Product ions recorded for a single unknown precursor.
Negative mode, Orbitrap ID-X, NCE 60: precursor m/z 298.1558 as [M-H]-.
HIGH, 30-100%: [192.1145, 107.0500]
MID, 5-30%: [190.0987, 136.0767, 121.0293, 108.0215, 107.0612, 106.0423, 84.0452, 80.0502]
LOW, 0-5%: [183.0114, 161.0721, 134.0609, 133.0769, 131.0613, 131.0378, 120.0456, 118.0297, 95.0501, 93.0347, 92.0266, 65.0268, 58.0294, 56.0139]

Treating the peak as [M-H]- leaves a neutral of 298.1558 + 1.0073 = 299.1631 Da.
12 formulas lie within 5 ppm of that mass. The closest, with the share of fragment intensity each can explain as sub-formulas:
C17H21N3O2 -1.0 ppm, 99%
C10H18FN9O +4.2 ppm, 95%
C14H22FN3O3 -4.8 ppm, 99%
Candidate C17H21N3O2 preferred (-1.0 ppm, RDBE 9); candidates such as C14H22FN3O3 achieve the same coverage only with more heteroatom kinds.
With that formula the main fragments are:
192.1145 C10H14N3O-, loss of C7H6O
107.0500 C7H7O-, loss of C10H13N3O
106.0423 C7H6O-, loss of C10H14N3O
84.0452 C4H6NO-, loss of C13H14N2O
80.0502 C5H6N-, loss of C12H14N2O2
Bond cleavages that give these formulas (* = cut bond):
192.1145 *N(C)C(=O)C1CCc2cnn(C)c2C1
107.0500 *Cc1cccc(O)c1
106.0423 *Cc1cccc(O)c1
Conclusion: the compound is CN(Cc1cccc(O)c1)C(=O)C1CCc2cnn(C)c2C1, formula C17H21N3O2.
